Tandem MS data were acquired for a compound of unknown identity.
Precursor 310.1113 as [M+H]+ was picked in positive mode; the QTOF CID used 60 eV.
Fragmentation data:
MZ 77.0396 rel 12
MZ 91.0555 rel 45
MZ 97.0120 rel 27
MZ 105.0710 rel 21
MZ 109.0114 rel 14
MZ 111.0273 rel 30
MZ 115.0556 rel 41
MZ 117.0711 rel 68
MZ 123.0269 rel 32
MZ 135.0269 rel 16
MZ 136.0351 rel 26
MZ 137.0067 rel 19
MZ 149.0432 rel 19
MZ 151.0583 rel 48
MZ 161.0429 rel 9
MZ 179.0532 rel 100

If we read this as [M+H]+, the neutral should be 310.1113 - 1.0073 = 309.1040 Da.
10 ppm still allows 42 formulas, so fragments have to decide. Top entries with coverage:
C15H19NO4S +1.8 ppm, 100%
C13H16FN5OS -6.3 ppm, 100%
C8H16FN7O3S +6.8 ppm, 100%
C15H20ClN3S -8.5 ppm, 100%
The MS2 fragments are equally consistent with C15H19NO4S and with C15H20ClN3S; C15H19NO4S is the formula (+1.8 ppm, RDBE 7).
Identify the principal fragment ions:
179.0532 C10H11OS+, loss of C5H9NO3
151.0583 C9H11S+, loss of C6H9NO4
123.0269 C7H7S+, loss of C8H13NO4
111.0273 C6H7S+, loss of C9H13NO4
97.0120 C5H5S+, loss of C10H15NO4
Identified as CC1CCc2c(C(=O)N3CCOC(C(=O)O)C3)csc2C1 (molecular formula C15H19NO4S).
